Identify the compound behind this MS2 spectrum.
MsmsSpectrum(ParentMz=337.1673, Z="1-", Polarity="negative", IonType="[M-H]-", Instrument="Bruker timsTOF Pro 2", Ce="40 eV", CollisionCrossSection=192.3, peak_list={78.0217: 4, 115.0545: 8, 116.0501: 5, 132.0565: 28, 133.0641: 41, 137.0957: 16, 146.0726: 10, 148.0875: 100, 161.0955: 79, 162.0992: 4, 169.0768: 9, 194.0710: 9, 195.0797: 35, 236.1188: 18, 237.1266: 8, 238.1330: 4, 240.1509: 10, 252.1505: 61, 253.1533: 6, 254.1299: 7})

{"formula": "C19H22N4O2", "smiles": "Cc1cc(C(=O)Nc2cc(C(C)(C)C)nn2Cc2ccccc2)on1"}
